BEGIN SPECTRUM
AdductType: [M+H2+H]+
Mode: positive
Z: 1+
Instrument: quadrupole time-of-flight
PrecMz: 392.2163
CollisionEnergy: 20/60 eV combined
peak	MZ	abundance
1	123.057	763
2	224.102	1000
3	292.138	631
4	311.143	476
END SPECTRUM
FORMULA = C20H27N3O5
FRAGMENTS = 224.102 C10H14N3O3+; 123.057 C6H7N2O+
SMILES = COc1ccc(C(NC(=O)C2CCCN(C(=O)N3CCCC3)C2)C(=O)O)cc1
NAME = 2-(4-methoxyphenyl)-2-{[1-(pyrrolidine-1-carbonyl)piperidin-3-yl]formamido}acetic acid
